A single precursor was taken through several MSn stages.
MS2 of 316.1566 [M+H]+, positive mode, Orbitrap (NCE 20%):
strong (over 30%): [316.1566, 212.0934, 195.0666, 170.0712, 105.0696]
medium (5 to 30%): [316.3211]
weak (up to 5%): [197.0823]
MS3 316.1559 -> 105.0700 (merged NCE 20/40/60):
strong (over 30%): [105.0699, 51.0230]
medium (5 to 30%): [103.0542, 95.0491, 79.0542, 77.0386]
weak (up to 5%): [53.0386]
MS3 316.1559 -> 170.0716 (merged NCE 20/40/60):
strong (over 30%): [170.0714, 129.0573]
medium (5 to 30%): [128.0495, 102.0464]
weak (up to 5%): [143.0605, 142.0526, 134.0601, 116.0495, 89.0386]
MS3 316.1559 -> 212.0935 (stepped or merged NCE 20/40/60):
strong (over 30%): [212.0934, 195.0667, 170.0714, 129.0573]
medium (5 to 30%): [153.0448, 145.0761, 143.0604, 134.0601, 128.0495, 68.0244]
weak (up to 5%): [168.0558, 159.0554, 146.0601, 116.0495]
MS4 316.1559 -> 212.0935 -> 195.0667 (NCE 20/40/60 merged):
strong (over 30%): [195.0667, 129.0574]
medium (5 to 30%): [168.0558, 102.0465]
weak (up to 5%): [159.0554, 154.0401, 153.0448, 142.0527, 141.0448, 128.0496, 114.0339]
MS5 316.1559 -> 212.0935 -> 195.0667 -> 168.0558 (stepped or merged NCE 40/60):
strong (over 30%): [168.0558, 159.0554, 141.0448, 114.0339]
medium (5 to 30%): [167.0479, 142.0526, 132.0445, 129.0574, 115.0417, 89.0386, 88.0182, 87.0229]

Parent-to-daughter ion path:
C19H18N5+ -(C11H9N5)-> C8H9+
C19H18N5+ -(C9H10N2)-> C10H8N3+
C19H18N5+ -(C8H8)-> C11H10N5+ -(H3N)-> C11H7N4+ -(CHN)-> C10H6N3+
Molecular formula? C19H17N5. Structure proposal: c12cccnc1cccc2NC(=NC(C)c1ccccc1)NC#N.
